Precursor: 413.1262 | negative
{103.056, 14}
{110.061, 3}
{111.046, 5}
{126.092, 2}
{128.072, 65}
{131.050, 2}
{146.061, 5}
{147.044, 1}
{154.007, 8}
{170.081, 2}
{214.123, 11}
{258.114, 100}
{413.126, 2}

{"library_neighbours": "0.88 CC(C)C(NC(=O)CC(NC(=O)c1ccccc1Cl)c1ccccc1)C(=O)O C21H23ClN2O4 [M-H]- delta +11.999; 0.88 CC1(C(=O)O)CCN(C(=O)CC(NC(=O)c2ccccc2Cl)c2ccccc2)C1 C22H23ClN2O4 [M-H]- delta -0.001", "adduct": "[M-H]-", "neutral_mass": "414.1346", "formula": "C22H23ClN2O4", "precursor_ion": "C22H22ClN2O4-", "groups": "carboxylic acid, amide, benzene ring, aryl chloride", "smiles": "O=C(CC(NC(=O)c1ccccc1Cl)c1ccccc1)NC1CCC(C(=O)O)C1", "instrument": "Bruker timsTOF Pro 2", "collision_energy": "40 eV", "ccs": "194.3"}
